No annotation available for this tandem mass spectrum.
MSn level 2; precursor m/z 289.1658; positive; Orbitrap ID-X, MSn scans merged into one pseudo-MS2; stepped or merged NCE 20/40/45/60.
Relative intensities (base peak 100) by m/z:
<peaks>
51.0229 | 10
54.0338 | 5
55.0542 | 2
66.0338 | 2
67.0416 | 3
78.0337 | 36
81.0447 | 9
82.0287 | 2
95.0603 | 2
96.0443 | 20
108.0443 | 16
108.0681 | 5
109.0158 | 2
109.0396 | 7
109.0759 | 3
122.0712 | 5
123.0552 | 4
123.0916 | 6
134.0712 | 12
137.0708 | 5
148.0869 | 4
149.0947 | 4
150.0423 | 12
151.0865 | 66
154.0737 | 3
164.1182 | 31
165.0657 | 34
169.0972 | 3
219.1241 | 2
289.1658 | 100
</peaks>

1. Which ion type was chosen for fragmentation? [M+H]+
2. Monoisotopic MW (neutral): 288.1586
3. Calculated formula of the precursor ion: C15H21N4O2+
4. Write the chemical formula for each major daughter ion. 165.0657 C8H9N2O2+, 164.1182 C9H14N3+, 151.0865 C8H11N2O+, 96.0443 C5H6NO+, 78.0337 C5H4N+
5. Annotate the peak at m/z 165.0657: C8H9N2O2+
6. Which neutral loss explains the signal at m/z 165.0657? C7H12N2
7. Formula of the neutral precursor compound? C15H20N4O2
8. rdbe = 8
9. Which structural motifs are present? amide; methoxy; pyridine; pyrazole
10. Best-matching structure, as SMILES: COc1cccnc1N(C)C(=O)c1cc(C(C)C)nn1C
